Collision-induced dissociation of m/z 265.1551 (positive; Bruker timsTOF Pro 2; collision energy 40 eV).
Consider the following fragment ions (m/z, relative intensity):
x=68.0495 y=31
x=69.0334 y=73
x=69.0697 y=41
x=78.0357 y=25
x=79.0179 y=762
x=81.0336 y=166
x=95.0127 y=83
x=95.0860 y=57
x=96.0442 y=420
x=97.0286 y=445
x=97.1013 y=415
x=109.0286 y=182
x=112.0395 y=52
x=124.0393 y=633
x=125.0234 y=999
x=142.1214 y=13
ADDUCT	[M+H]+
NEUTRAL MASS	264.1474
PRECURSOR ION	C14H21N2O3+
FRAGMENTS	124.0393 C6H6NO2+, 109.0286 C6H5O2+, 97.1013 C7H13+, 97.0286 C5H5O2+, 96.0442 C5H6NO+, 95.0127 C5H3O2+, 81.0336 C5H5O+, 79.0179 C5H3O+
FORMULA	C14H20N2O3
NAME	5-[(cycloheptylformamido)methyl]furan-2-carboxamide
SMILES	NC(=O)c1ccc(CNC(=O)C2CCCCCC2)o1
